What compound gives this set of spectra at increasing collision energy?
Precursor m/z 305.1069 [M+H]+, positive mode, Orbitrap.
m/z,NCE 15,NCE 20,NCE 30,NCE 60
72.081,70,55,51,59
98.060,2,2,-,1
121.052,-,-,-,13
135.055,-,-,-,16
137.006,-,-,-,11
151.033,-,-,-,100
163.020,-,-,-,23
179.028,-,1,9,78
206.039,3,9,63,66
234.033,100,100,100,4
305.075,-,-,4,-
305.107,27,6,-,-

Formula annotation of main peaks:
234.033 C10H8N3O2S+; 206.039 C9H8N3OS+; 121.052 C7H7NO+; 72.081 C4H10N+
Give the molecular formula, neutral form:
C14H16N4O2S
Annotation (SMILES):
Cc1ccc(C(c2sc3ncnn3c2O)N2CCCC2)o1
